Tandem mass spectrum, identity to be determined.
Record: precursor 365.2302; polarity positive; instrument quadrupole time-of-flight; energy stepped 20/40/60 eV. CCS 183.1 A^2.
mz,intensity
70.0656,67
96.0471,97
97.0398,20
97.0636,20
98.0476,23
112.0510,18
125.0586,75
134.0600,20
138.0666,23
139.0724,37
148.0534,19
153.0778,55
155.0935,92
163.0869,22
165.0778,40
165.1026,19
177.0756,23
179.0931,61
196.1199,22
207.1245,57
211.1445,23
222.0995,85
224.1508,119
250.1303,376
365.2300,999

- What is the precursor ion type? [M+H]+
- neutral_monoisotopic_mass: 364.2223
- Formula, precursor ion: C17H29N6O3+
- For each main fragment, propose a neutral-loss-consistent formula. 250.1303 C11H16N5O2+; 224.1508 C10H18N5O+; 155.0935 C6H11N4O+
- State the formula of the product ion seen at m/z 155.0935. C6H11N4O+
- Which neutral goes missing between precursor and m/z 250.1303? C6H13NO
- Diagnostic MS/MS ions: 70.0656 = pyrrolinium (proline/pyrrolidine immonium)
- Proposed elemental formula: C17H28N6O3
- How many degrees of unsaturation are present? 7
- Please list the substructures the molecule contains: tertiary amine, aniline nitrogen, urea, pyrrolidine, pyrimidine
- Best-matching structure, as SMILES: n1c(CN(C)C2CCN(C(=O)NCC3CCCCO3)C2)cc(=O)[nH]c1N
